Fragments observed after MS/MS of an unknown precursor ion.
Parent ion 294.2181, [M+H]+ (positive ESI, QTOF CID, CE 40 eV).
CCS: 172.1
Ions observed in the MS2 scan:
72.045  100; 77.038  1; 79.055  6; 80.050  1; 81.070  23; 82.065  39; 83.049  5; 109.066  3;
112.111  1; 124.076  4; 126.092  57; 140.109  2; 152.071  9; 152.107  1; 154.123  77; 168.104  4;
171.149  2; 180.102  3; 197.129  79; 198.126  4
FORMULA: C16H27N3O2
SMILES: CN(C)C(=O)CC1CCN(C(=O)NC2C=CCCC2)CC1
